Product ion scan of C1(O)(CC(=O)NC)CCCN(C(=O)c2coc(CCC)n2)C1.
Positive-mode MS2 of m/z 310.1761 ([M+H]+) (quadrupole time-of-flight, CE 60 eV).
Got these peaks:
| mz | I % |
| ----- | ----- |
| 156.0670 | 2 |
| 138.0924 | 2 |
| 138.0556 | 70 |
| 110.0969 | 4 |
| 110.0605 | 100 |
| 108.0815 | 3 |
| 96.0812 | 12 |
| 95.0729 | 7 |
| 94.0659 | 9 |
| 92.0494 | 3 |
| 82.0661 | 6 |
| 81.0708 | 6 |
| 80.0506 | 23 |
| 79.0554 | 5 |
| 77.0396 | 6 |
| 67.0428 | 6 |
